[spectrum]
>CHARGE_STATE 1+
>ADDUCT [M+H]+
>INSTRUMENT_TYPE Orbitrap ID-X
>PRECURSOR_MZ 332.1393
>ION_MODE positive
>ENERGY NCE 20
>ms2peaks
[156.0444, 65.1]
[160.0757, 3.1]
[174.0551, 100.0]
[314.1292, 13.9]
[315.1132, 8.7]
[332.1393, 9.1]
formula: C20H17N3O2
precursor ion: C20H18N3O2+
fragments: 315.1132 C20H15N2O2+, 314.1292 C20H16N3O+, 174.0551 C10H8NO2+, 160.0757 C10H10NO+, 156.0444 C10H6NO+
neutral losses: H3N (ammonia) to 315.1132, H2O (water) to 314.1292
groups: amide, benzene ring, pyridine
smiles: n1cccc2cccc(C(=O)N3CCCc4c(C(N)=O)cccc43)c12
